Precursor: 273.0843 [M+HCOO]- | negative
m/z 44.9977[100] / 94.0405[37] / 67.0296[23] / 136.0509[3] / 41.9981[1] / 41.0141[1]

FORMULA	C8H12N4O4
FRAGMENTS	94.0405 C4H4N3-
GROUPS	alcohol
NAME	Decitabine
SMILES	Nc1ncn(C2CC(O)C(CO)O2)c(=O)n1
INSTRUMENT	Orbitrap ID-X
COLLISION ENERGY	60% (normalized)
